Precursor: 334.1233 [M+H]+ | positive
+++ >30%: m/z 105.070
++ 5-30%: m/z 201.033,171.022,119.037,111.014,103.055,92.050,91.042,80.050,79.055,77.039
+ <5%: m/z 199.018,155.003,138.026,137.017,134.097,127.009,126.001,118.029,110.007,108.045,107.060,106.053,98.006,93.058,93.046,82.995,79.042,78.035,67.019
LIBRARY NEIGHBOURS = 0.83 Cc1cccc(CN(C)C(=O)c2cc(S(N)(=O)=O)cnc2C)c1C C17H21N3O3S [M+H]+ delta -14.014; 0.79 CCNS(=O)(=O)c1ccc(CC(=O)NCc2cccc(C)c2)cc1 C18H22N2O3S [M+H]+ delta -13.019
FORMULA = C16H19N3O3S
GROUPS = amide, sulfonamide, benzene ring, pyridine
SMILES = Cc1ccc(CN(C)C(=O)c2cc(S(N)(=O)=O)cnc2C)cc1
NAME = N,2-dimethyl-N-[(4-methylphenyl)methyl]-5-sulfamoylpyridine-3-carboxamide
INSTRUMENT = Bruker timsTOF Pro 2
COLLISION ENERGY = 60 eV
CCS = 178.1
